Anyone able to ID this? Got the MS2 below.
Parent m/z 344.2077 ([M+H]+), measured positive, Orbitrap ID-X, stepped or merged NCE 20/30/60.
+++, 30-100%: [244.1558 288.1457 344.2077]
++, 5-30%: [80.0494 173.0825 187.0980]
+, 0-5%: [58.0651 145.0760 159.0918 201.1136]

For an [M+H]+ ion, the uncharged species has mass 344.2077 - 1.0073 = 343.2004 Da.
15 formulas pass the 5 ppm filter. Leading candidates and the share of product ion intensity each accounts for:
C18H33NOS2 +0.2 ppm, 49%
C10H29N7O4S +0.7 ppm, 85%
C18H25N5O2 -1.2 ppm, 100%
C13H26ClN9 +1.3 ppm, 49%
C9H27FN9O2P -1.5 ppm, 92%
Fragment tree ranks C18H25N5O2 first (-1.2 ppm, RDBE 9).
Product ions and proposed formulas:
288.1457 C14H18N5O2+, loss of butene (C4H8)
244.1558 C13H18N5+, loss of C5H8O2 (Boc group as isobutene + CO2)
201.1136 C11H13N4+, loss of C7H13NO2
187.0980 C10H11N4+, loss of C8H15NO2
173.0825 C9H9N4+, loss of C9H17NO2
80.0494 C5H6N+, loss of C13H20N4O2
Substructures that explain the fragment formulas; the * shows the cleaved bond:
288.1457 *OC(=O)N1CCCN(c2cc(-c3ccncc3)[nH]n2)CC1
244.1558 *N1CCCN(c2cc(-c3ccncc3)[nH]n2)CC1
80.0494 *c1ccncc1
Formula C18H25N5O2 - structure CC(C)(C)OC(=O)N1CCCN(c2cc(-c3ccncc3)[nH]n2)CC1.
